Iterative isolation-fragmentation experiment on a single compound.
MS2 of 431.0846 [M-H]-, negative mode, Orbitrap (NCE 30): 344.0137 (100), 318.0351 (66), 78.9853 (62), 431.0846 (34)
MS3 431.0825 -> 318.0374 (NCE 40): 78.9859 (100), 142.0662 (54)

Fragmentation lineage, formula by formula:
C21H20ClN2O4S- -(C5H7NO2)-> C16H13ClNO2S-
1. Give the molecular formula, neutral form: C21H21ClN2O4S
2. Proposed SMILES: O=C(CS(=O)(=O)c1cn(Cc2ccc(Cl)cc2)c2ccccc12)N1CCOCC1
